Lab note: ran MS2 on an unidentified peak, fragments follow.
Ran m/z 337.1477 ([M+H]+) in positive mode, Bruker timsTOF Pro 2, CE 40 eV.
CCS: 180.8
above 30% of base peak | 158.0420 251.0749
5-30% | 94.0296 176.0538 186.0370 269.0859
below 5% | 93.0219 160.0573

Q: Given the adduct [M+H]+, what is the neutral mass? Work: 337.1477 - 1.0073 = 336.1404 Da.
Entry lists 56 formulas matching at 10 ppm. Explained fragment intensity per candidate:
C11H16N10O3 -0.8 ppm, 100%
C16H18F2N4O2 +1.9 ppm, 100%
C10H20N6O7 +3.2 ppm, 100%
Coverage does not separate C16H18F2N4O2 from C11H16N10O3; the formula is C16H18F2N4O2 (+1.9 ppm, RDBE 9).
Proposed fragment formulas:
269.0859 C11H11F2N4O2+, loss of C5H8
251.0749 C11H9F2N4O+, loss of C5H10O
186.0370 C8H6F2NO2+, loss of C8H13N3
158.0420 C7H6F2NO+, loss of C9H13N3O
Fragmentation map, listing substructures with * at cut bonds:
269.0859 *n1cc(NC(=O)c2cccc(OCC(F)F)n2)cn1
186.0370 *C(=O)c1cccc(OCC(F)F)n1
158.0420 *c1cccc(OCC(F)F)n1
Here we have N-[1-(1-cyclopropylethyl)-1H-pyrazol-4-yl]-6-(2,2-difluoroethoxy)pyridine-2-carboxamide, C16H18F2N4O2, whose SMILES is FC(F)COc1cccc(C(=O)Nc2cnn(C(C)C3CC3)c2)n1.
